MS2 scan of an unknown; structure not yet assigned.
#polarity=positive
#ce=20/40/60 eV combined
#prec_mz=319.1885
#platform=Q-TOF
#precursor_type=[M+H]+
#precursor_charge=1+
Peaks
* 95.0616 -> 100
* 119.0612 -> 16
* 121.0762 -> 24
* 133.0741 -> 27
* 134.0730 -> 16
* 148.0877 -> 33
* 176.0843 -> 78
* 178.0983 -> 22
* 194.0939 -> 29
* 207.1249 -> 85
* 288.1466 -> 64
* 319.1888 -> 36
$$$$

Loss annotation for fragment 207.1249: C5H8N2O
Neutral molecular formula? C15H22N6O2
Anyone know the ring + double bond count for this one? 8
What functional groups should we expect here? lactam; secondary amine; pyrazole
Predicted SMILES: n1c(CNC2CC(=O)N(C)C2c2ccnn2C)noc1C(C)C
